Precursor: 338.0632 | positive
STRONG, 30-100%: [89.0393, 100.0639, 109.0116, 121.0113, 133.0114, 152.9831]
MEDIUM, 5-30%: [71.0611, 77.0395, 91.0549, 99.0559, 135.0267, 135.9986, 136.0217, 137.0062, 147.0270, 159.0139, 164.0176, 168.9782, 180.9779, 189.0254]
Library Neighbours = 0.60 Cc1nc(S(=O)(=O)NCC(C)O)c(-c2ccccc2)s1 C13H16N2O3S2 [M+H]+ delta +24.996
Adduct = [M+H]+
Neutral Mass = 337.0555
Candidate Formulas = C14H15N3O3S2 (+1.3 ppm), C12H16ClNO8 (-1.5 ppm), C9H17ClFNO9 (-4.9 ppm), C13H18Cl2FN3S (-6.9 ppm); 95 CHNOPSFCl formulas within 10 ppm
Formula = C14H15N3O3S2
Smiles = Cc1nc(S(=O)(=O)N2CCNC(=O)C2)c(-c2ccccc2)s1
Name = 4-[(2-methyl-5-phenyl-1,3-thiazol-4-yl)sulfonyl]piperazin-2-one
Instrument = Bruker timsTOF Pro 2
Collision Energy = 60 eV
Ccs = 166.6
